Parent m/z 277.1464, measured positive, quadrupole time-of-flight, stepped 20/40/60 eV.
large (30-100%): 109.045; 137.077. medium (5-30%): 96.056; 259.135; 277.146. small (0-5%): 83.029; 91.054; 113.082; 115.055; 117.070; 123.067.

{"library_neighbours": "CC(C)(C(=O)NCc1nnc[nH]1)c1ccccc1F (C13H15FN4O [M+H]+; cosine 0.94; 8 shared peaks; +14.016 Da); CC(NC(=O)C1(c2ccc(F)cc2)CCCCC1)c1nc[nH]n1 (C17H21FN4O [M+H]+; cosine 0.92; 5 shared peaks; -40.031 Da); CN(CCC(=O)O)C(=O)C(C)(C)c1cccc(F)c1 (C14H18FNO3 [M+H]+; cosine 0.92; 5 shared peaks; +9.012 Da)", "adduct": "[M+H]+", "formula": "C14H17FN4O", "groups": "amide; benzene ring; aryl fluoride", "smiles": "Cc1nc(CNC(=O)C(C)(C)c2ccccc2F)n[nH]1", "name": "2-(2-fluorophenyl)-2-methyl-N-[(5-methyl-1H-1,2,4-triazol-3-yl)methyl]propanamide"}
